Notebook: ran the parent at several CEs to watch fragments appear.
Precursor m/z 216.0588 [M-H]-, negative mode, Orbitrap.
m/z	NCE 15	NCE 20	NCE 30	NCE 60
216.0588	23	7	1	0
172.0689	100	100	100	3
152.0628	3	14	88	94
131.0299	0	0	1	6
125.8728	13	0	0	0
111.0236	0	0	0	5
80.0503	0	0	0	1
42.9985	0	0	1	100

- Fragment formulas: 172.0689 C7H8F2N3-; 152.0628 C7H7FN3-
- Candidate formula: C8H9F2N3O2
- 2D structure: C1(C(=O)O)CCc2nnc(C(F)F)n2C1
